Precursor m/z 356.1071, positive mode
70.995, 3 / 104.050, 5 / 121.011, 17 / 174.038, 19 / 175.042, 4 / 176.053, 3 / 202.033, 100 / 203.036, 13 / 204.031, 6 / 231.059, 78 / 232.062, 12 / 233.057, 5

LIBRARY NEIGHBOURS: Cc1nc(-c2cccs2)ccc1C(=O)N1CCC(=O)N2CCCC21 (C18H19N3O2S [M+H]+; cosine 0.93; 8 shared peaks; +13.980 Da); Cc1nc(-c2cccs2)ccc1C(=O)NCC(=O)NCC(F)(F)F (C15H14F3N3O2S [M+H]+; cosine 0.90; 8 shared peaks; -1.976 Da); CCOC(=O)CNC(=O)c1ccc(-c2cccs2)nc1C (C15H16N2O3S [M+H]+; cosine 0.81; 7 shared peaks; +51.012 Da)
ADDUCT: [M+H]+
CANDIDATE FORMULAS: C11H22F4NO3PS (+1.2 ppm), C18H17N3O3S (+2.1 ppm), C13H23FNO5PS (-5.7 ppm), C18H14FN3O4 (+8.4 ppm); 93 CHNOPSFCl formulas within 10 ppm
FORMULA: C18H17N3O3S
FRAGMENTS: 231.059 C12H11N2OS+, 202.033 C11H8NOS+, 176.053 C10H10NS+, 174.038 C10H8NS+
RDBE: 12
NAME: N-[(furan-2-yl)methyl]-2-[(4-methyl-2-phenyl-1,3-thiazol-5-yl)formamido]acetamide
SMILES: c1(CNC(=O)CNC(=O)c2sc(-c3ccccc3)nc2C)ccco1
INSTRUMENT: Bruker timsTOF Pro 2
COLLISION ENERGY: 40 eV
CCS: 194.8
